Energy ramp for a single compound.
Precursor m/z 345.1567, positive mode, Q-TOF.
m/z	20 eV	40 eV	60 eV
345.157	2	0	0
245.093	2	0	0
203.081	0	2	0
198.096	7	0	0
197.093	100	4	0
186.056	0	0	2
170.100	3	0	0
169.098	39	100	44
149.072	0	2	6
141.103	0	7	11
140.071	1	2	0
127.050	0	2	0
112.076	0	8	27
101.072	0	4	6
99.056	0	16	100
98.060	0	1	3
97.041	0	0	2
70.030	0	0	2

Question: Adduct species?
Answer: [M+H]+
Question: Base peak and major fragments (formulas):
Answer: 169.098 C8H13N2O2+, 141.103 C7H13N2O+, 112.076 C6H10NO+, 99.056 C4H7N2O+
Question: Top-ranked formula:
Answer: C17H20N4O4
Question: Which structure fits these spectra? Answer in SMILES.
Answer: COc1ccc(-c2noc(CCCC(=O)N3CCNC(=O)C3)n2)cc1
